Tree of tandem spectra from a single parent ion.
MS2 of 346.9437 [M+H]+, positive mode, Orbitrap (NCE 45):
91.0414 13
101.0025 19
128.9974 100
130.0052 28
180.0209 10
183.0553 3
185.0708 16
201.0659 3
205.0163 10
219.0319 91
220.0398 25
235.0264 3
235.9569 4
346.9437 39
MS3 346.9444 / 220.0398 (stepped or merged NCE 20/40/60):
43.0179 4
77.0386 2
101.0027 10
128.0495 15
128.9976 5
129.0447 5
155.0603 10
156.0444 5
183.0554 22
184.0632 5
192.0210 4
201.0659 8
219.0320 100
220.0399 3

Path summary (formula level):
C11H9ClIN2O+, minus I gives C11H9ClN2O+
- Based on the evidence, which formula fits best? C11H8ClIN2O
- Output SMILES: Cc1nc(I)ccc1Oc1ccnc(Cl)c1
